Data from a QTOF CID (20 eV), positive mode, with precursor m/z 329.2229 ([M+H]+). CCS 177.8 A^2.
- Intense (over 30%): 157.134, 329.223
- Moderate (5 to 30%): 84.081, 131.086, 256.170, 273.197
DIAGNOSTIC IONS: 84.081 = tetrahydropyridinium (piperidine type)
FORMULA: C20H28N2O2
SMILES: C1Cc2ccccc2C(CC(=O)N2CCCC(NC(=O)CC)C2)C1
